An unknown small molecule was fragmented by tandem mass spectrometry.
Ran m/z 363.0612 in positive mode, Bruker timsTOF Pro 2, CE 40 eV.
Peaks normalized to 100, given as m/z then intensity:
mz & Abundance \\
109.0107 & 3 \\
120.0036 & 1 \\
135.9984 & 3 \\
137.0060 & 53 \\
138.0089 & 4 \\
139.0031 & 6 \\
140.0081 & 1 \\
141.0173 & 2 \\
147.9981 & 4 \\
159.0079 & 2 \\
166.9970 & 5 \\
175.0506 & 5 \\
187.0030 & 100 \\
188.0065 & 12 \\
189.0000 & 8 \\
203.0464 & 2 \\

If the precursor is [M+H]+, then M = 363.0612 - 1.0073 = 362.0539 Da.
10 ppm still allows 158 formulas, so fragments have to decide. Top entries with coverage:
C10H12FN6O6P -0.2 ppm, 100%
C17H12F2N2O3S +0.7 ppm, 100%
C15H14F3O5P +2.3 ppm, 100%
Both C17H12F2N2O3S and C15H14F3O5P annotate the same product ions, yet the formula is C17H12F2N2O3S (+0.7 ppm, RDBE 12).
How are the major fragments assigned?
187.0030 C8H5F2OS+, loss of C9H8N2O2
175.0506 C9H7N2O2+, loss of C8H6F2OS
147.9981 C8H4OS+, loss of C9H9F2N2O2
137.0060 C7H5OS+, loss of C10H8F2N2O2
Correct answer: c1cc(SC(F)F)ccc1C(=O)Nc1ccc2c(c1)C(=O)N(C)C2=O with formula C17H12F2N2O3S
